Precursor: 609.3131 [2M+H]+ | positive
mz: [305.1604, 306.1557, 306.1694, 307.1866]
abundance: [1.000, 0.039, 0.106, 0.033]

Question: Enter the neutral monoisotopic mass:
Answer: 304.1535
Question: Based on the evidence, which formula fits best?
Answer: C15H20N4O3
Question: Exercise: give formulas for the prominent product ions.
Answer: 305.1604 C15H21N4O3+
Question: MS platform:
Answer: Bruker timsTOF Pro 2
Question: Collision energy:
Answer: 20 eV
Question: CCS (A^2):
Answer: 278.9
